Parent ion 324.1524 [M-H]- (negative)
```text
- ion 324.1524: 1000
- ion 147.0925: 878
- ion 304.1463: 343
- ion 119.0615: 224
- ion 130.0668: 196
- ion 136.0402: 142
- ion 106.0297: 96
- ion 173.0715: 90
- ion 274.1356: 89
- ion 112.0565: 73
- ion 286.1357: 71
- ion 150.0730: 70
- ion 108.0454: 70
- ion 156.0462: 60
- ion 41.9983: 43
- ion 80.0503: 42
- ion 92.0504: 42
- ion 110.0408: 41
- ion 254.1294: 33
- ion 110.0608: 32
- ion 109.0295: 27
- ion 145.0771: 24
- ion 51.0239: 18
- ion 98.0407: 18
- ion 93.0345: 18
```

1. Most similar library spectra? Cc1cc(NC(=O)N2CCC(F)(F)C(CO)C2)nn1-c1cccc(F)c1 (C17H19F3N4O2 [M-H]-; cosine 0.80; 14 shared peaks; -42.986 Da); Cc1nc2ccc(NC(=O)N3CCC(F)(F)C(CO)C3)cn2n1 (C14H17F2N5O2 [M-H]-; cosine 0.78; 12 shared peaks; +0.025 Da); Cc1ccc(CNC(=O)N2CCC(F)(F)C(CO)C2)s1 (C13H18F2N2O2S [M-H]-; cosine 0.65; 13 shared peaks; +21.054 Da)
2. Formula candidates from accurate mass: C16H21F2N3O2 (-1.6 ppm), C13H28ClN3O2S (+1.8 ppm), C11H27N5O2S2 (-2.9 ppm); 16 CHNOPSFCl formulas within 5 ppm
3. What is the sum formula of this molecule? C16H21F2N3O2
4. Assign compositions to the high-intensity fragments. 304.1463 C16H19FN3O2-; 274.1356 C15H17FN3O-; 173.0715 C10H9N2O-; 147.0925 C9H11N2-; 136.0402 C7H6NO2-; 130.0668 C6H9FNO-; 119.0615 C7H7N2-; 112.0565 C6H7FN-
5. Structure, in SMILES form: O=C(Nc1cnc2c(c1)CCCC2)N1CCC(F)(F)C(CO)C1
6. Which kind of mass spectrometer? Orbitrap ID-X, MSn scans merged into one pseudo-MS2
7. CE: NCE 20/30/40/45/60 merged
